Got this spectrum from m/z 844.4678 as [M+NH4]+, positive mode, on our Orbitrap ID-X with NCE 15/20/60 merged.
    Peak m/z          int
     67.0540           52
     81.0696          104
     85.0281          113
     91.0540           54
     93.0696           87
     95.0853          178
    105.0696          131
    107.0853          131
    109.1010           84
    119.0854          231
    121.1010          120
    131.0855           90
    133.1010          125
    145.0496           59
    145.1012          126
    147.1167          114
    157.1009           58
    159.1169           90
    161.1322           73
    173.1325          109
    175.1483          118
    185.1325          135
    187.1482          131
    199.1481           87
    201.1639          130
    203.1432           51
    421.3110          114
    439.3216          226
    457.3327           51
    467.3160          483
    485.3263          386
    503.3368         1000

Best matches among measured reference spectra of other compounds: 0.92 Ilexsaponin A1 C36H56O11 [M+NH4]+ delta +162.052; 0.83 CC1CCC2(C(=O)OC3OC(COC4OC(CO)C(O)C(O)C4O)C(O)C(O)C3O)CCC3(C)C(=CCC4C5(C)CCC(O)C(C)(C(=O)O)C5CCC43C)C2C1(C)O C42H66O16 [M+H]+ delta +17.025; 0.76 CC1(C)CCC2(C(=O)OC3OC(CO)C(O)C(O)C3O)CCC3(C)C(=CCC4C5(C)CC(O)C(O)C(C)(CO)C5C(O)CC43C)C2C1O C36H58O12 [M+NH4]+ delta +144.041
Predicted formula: C42H66O16
Note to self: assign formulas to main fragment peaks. 503.3368 C30H47O6+; 485.3263 C30H45O5+; 467.3160 C30H43O4+
What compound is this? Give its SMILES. CC1(C)CCC2(C(=O)OC3OC(COC4OC(CO)C(O)C(O)C4O)C(O)C(O)C3O)CCC3(C)C(=CCC4C5(C)CCC(O)C(C)(C(=O)O)C5CCC43C)C2C1O
Structure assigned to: 6-O-Hexopyranosyl-1-O-(3,19,23-trihydroxy-23,28-dioxoolean-12-en-28-yl)hexopyranose
